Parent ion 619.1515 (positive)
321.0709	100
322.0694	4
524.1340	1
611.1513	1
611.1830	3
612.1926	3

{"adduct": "[2M+Na]+", "neutral_mass": "298.0810", "formula": "C13H18N2O2S2", "instrument": "Bruker timsTOF Pro 2", "collision_energy": "20 eV"}
